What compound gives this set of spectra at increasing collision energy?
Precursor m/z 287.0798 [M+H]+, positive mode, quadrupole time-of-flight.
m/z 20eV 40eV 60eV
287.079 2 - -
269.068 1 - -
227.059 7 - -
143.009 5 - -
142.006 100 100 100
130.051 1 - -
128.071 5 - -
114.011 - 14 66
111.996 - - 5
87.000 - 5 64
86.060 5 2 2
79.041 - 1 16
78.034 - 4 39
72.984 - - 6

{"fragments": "142.006 C6H5ClNO+; 114.011 C5H5ClN+; 79.041 C5H5N+; 78.034 C5H4N+", "formula": "C12H15ClN2O4", "smiles": "Cn1cc(Cl)cc1C(=O)N1CCOCC1CC(=O)O"}
